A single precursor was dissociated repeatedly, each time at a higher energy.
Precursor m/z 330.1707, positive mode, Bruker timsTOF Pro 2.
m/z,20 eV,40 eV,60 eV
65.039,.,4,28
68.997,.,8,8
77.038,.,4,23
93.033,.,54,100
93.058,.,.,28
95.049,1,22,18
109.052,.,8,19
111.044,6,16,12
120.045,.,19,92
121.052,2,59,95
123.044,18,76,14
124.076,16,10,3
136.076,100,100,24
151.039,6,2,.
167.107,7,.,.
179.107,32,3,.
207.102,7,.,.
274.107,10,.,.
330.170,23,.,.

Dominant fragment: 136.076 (C8H10NO+) at low energy, 93.033 (C6H5O+) at high energy.
{"adduct": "[M+H]+", "fragments": "274.107 C15H16NO4+; 179.107 C11H15O2+; 136.076 C8H10NO+; 124.076 C7H10NO+; 123.044 C7H7O2+; 121.052 C7H7NO+; 120.045 C7H6NO+; 111.044 C6H7O2+", "formula": "C19H23NO4", "smiles": "COc1ccccc1NC(=O)COc1cccc(OCC(C)C)c1"}
